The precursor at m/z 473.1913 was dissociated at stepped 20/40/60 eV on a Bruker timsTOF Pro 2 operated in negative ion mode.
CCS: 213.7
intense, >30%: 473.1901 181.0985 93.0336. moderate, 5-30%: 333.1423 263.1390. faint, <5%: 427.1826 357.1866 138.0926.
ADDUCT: [M+HCOO]-
FORMULA: C21H27F3N2O4
PRECURSOR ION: C22H28F3N2O6-
FRAGMENTS: 333.1423 C18H19F2N2O2-, 263.1390 C14H19N2O3-, 181.0985 C9H13N2O2-, 93.0336 C6H5O-
SMILES: O=C(C1CCCN(C(=O)CCOc2ccccc2)C1)N1CCC(O)(C(F)(F)F)CC1
NAME: 1-{3-[4-hydroxy-4-(trifluoromethyl)piperidine-1-carbonyl]piperidin-1-yl}-3-phenoxypropan-1-one
